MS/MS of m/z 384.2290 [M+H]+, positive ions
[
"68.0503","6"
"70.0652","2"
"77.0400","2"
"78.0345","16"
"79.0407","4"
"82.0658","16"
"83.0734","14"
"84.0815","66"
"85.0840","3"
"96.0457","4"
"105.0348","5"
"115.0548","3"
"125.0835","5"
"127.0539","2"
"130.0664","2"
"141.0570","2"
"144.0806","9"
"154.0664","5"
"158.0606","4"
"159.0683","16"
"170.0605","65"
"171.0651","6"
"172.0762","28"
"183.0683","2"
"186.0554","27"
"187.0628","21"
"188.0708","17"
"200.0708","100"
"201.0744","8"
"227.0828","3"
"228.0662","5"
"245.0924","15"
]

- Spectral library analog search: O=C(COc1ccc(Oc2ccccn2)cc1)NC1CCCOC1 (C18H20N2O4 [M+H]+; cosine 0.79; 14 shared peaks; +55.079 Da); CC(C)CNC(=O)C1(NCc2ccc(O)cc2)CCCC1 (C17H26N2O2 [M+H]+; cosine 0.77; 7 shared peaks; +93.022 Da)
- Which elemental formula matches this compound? C22H29N3O3
- Anyone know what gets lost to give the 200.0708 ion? C10H20N2O
- Substructure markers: 84.0815 = tetrahydropyridinium (piperidine type)
- Enter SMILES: CC(C)(C)N1CCC(NC(=O)COc2ccc(Oc3ccccn3)cc2)CC1
- Instrument: Bruker timsTOF Pro 2
- Which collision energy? 60 eV
- CCS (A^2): 193.8
